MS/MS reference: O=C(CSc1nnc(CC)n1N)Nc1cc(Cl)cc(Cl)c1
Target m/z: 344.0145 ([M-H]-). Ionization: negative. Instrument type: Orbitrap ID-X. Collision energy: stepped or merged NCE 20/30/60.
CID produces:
above 30% of base peak: 183.0336
5-30%: 57.9754 [CNS-] 127.0210 [C4H5N3S-] 128.0286 [C4H6N3S-] 137.0468 143.0394 [C4H7N4S-] 159.9721 [C6H4Cl2N-] 344.0133 [C12H12Cl2N5OS-]
below 5%: 41.9983 [CNO-]
